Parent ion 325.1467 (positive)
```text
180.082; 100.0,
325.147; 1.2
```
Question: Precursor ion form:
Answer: [M+H]+
Question: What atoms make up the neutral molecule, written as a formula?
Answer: C18H17FN4O
Question: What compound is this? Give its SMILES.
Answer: Cc1cccc(C(=O)NCCn2cc(-c3ccccc3)nn2)c1F
Question: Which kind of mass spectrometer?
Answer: Orbitrap ID-X
Question: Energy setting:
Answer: NCE 15
